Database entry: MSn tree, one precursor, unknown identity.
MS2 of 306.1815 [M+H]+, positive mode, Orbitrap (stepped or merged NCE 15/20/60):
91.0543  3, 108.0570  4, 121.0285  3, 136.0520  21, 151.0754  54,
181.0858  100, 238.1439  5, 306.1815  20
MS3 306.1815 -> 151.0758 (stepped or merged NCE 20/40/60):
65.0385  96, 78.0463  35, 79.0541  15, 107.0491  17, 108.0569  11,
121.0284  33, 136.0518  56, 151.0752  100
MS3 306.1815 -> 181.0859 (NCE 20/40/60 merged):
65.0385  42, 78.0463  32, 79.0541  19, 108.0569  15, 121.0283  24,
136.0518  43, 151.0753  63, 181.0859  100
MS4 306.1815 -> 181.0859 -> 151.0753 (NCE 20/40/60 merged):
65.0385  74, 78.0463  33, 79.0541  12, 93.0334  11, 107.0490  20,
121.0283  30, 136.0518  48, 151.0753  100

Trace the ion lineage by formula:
C16H24N3O3+ -(C7H13N3O)-> C9H11O2+
C16H24N3O3+ -(C6H11N3)-> C10H13O3+ -(CH2O)-> C9H11O2+
1. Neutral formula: C16H23N3O3
2. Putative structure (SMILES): COc1cc(OC)c(OC)cc1CNCCCn1ccnc1
3. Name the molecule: 3-(1H-imidazol-1-yl)-N-(2,4,5-trimethoxybenzyl)-1-propanamine
